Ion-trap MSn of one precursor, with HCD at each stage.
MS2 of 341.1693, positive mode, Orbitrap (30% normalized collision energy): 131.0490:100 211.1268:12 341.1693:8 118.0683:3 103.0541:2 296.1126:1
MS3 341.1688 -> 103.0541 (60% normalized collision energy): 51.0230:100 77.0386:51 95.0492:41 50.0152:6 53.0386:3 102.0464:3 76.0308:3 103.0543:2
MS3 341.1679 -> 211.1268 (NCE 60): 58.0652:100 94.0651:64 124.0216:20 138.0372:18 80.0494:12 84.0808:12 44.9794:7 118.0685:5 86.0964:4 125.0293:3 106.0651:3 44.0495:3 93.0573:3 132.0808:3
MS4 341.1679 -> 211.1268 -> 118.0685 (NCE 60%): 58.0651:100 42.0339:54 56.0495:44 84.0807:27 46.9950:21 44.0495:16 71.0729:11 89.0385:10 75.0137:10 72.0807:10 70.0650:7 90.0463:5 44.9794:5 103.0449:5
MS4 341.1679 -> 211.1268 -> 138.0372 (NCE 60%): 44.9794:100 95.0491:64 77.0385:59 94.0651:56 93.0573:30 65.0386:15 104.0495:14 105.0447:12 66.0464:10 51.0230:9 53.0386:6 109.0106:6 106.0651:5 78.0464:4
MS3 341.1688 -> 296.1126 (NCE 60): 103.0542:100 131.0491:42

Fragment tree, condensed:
C20H25N2OS+ -(C12H18N2OS)-> C8H7+
C20H25N2OS+ -(C9H6O)-> C11H19N2S+ -(C6H7N)-> C5H12NS+
C20H25N2OS+ -(C9H6O)-> C11H19N2S+ -(C4H11N)-> C7H8NS+
C20H25N2OS+ -(C2H7N)-> C18H18NOS+
Question: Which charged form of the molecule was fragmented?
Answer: [M+H]+
Question: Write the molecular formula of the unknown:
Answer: C20H24N2OS
Question: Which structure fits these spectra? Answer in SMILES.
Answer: CN(C)CCCSc1ccccc1NC(=O)C=Cc1ccccc1
Question: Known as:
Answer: Cinanserin
